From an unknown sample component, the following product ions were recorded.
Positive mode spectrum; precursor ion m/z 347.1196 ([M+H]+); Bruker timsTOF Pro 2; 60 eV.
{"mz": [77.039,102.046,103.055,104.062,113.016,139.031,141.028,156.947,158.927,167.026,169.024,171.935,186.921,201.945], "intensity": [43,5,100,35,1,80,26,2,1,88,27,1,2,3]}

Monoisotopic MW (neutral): 346.1118. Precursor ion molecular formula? C15H24ClN2O3S+. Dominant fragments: 167.026 C9H8ClO+, 139.031 C8H8Cl+, 103.055 C8H7+. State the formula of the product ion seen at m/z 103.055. C8H7+. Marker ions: 77.039 = phenyl. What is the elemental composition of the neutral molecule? C15H23ClN2O3S. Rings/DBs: 5. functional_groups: amide, sulfonamide, benzene ring, aryl chloride. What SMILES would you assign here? c1c(C)c(C)cc(C(=O)NCCCN(CC)S(C)(=O)=O)c1Cl. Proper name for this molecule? 2-chloro-N-[3-(N-ethylmethanesulfonamido)propyl]-4,5-dimethylbenzamide.
